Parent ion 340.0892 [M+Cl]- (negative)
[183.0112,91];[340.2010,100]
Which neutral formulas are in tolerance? C15H19N3O2S (0.0 ppm), C10H22F3N3S2 (-3.0 ppm), C8H22ClFN5O2P (+4.7 ppm); 20 CHNOPSFCl formulas within 5 ppm
Formula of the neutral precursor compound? C15H19N3O2S
PRECURSOR_FORMULA: C15H19ClN3O2S-
Major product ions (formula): 183.0112 C6H5N3O2S-
Top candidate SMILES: CNC(=O)Cn1c(CO)cnc1SCc1ccccc1C
Instrument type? Orbitrap ID-X
Energy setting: stepped or merged NCE 15/20/60
